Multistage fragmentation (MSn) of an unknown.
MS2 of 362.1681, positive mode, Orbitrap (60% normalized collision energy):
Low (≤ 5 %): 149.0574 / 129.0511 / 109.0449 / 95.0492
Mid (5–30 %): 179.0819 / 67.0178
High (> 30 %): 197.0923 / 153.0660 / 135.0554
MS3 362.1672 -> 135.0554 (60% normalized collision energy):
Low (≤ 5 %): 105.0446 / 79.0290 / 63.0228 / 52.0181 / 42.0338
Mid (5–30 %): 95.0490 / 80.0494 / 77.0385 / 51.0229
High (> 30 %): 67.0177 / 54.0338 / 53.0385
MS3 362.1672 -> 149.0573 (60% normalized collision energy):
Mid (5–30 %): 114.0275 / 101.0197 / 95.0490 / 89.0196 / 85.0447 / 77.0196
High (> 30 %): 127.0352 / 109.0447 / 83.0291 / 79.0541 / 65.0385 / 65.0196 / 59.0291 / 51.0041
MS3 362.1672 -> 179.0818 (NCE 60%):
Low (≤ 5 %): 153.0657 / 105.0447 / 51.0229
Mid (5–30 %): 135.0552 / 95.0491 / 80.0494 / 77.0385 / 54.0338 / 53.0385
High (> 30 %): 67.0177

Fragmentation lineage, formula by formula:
C16H23F3N3O3+ -(C9H16F3NO2)-> C7H7N2O+
C16H23F3N3O3+ -(C9H15N3O3)-> C7H8F3+
C16H23F3N3O3+ -(C7H12F3NO)-> C9H11N2O2+
Question: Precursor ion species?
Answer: [M+H]+
Question: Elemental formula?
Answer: C16H22F3N3O3
Question: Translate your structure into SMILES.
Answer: CC1Cc2c(C(=O)NC3CCC(O)(C(F)(F)F)CC3)n[nH]c2C(C)O1
